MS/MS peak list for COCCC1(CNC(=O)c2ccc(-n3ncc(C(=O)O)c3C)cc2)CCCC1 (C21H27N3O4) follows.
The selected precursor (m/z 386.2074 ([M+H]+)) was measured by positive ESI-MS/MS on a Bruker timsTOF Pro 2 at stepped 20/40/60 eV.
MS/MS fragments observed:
67.055 24 C5H7+
109.102 58 C8H13+
118.053 68
128.051 30
155.061 109 C10H7N2+
174.056 21
201.066 126 C11H9N2O2+
229.061 999 C12H9N2O3+
246.088 75 C12H12N3O3+
354.182 329 C20H24N3O3+
386.208 242 C21H28N3O4+
Ion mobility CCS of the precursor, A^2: 203.8
